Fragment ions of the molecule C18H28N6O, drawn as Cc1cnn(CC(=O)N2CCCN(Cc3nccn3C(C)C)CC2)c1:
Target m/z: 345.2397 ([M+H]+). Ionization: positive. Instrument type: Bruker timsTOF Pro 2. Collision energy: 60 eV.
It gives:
{"x": [81.045,95.061,98.060,123.092,192.114,70.065,121.077,111.092,152.082], "relInt": [100,52,23,9,8,6,3,2,2], "assignment": ["C4H5N2+","C5H7N2+","C5H8NO+","C7H11N2+","C10H14N3O+","C4H8N+","C7H9N2+","C6H11N2+","C7H10N3O+"]}
CCS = 178.6
